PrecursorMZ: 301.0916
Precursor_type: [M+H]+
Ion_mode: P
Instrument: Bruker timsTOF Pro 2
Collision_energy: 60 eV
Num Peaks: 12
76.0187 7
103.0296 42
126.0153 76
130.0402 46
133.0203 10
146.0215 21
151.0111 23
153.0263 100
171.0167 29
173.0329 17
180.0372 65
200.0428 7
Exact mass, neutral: 300.0834
Which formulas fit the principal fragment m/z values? 180.0372 C8H4F2N3+; 153.0263 C7H3F2N2+; 130.0402 C7H4N3+; 126.0153 C6H2F2N+; 103.0296 C6H3N2+
Determine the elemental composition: C12H11F3N4O2
Sum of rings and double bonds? 8
SMILES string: N#Cc1ccc(C(F)(F)F)nc1N1CC(OCC(N)=O)C1
